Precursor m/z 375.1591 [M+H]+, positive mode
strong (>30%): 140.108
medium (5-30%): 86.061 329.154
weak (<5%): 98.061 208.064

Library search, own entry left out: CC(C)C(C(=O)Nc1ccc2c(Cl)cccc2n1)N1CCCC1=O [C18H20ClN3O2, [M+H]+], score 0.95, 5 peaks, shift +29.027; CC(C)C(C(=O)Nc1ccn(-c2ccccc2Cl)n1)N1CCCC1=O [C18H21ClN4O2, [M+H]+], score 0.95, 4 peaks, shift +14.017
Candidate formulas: C22H24F2OS (+0.6 ppm), C19H23ClN4O2 (+2.3 ppm), C9H24ClFN10OS (-2.6 ppm); 102 CHNOPSFCl formulas within 10 ppm
Chemical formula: C19H23ClN4O2
Give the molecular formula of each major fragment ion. 329.154 C18H22ClN4+; 140.108 C8H14NO+; 98.061 C5H8NO+; 86.061 C4H8NO+
Canonical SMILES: Cc1cc(NC(=O)C(C(C)C)N2CCCC2=O)nn1-c1ccccc1Cl
Instrument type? Bruker timsTOF Pro 2
Which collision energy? 40 eV
CCS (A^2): 190.6
